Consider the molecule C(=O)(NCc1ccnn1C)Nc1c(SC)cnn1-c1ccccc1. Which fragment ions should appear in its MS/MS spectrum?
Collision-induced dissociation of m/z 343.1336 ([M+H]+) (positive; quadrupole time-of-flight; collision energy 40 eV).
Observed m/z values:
95.061 1.00,
159.080 0.42,
138.067 0.24,
132.069 0.12,
131.061 0.11,
206.076 0.11,
158.072 0.10,
191.051 0.08,
232.054 0.08,
185.059 0.07,
133.077 0.05,
119.061 0.04,
190.044 0.04,
117.058 0.03,
231.046 0.03,
83.062 0.03,
217.032 0.02,
142.053 0.02,
164.041 0.02
Collision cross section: 184.6
